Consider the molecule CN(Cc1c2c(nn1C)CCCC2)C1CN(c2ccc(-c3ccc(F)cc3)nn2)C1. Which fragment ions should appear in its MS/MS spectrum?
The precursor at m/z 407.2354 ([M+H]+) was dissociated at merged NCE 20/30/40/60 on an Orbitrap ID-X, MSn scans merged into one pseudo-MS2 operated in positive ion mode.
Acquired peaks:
# 30-100%
121.076 [C7H9N2+] 149.107 [C9H13N2+] 407.236 [C23H28FN6+]
# 5-30%
53.039 [C4H5+] 192.149 [C11H18N3+] 228.093 [C13H11FN3+]
# 0-5%
42.034 [C2H4N+] 67.054 [C5H7+] 68.049 [C4H6N+] 79.054 [C6H7+] 80.049 [C5H6N+] 81.070 123.035 173.051 [C10H6FN2+] 202.077 [C11H9FN3+]
